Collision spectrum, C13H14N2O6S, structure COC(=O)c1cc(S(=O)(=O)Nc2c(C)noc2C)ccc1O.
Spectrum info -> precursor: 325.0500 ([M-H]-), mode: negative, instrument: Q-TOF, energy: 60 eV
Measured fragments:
65.003   4 C4HO- | 89.003   12 C6HO- | 90.011   9 C6H2O- | 91.018   100 C6H3O- | 93.034   4 C6H5O- | 118.005   3 C7H2O2- | 119.013   50 C7H3O2- | 150.032   15 C8H6O3- | 182.974   3 C7H3O4S-
CCS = 235.4
